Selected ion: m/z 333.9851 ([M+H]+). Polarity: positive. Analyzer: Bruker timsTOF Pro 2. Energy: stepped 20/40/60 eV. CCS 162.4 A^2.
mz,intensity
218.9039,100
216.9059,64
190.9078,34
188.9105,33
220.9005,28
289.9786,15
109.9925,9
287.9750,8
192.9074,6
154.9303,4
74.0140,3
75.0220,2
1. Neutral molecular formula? C12H13BrClNO3
2. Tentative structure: CCCC(NC(=O)c1cc(Cl)ccc1Br)C(=O)O
